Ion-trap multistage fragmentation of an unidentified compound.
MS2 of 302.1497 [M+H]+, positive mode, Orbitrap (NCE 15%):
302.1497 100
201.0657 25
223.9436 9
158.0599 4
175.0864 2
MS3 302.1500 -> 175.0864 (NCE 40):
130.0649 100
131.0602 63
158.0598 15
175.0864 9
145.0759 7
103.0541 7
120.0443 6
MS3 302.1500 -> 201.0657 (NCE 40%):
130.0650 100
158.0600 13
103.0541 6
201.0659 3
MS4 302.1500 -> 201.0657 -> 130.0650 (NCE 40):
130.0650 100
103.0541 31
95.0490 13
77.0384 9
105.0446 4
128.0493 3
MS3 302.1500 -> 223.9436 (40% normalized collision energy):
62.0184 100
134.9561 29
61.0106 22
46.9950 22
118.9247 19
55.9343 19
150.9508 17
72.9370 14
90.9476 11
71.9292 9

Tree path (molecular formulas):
C16H20N3O3+ -(C6H9NO2)-> C10H11N2O+
C16H20N3O3+ -(C5H11NO)-> C11H9N2O2+ -(C2HNO2)-> C9H8N+
Give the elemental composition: C16H19N3O3
Connectivity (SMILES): O=C(NCc1cccnc1-c1ccco1)NC1CCOCC1
